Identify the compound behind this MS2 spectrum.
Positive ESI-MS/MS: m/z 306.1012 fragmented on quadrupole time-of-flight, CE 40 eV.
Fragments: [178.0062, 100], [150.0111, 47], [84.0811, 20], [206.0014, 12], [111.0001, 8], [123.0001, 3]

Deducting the [M+H]+ adduct from the precursor gives 306.1012 - 1.0073 = 305.0939 Da.
Taking C15H16ClN3O2 from the 49 candidates at 10 ppm (+2.7 ppm error, RDBE 9).
Sub-formulas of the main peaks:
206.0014 C10H5ClNO2+, loss of C5H12N2
178.0062 C9H5ClNO+, loss of C6H12N2O
150.0111 C8H5ClN+, loss of C7H12N2O2
111.0001 C6H4Cl+, loss of C9H13N3O2
84.0811 C5H10N+, loss of C10H7ClN2O2; tetrahydropyridinium (piperidine type)
Give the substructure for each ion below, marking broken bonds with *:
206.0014 *C(=O)c1conc1-c1ccc(Cl)cc1
178.0062 *c1conc1-c1ccc(Cl)cc1
111.0001 *c1ccc(Cl)cc1
With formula C15H16ClN3O2, the structure that explains the spectrum is NC1CCCN(C(=O)c2conc2-c2ccc(Cl)cc2)C1.
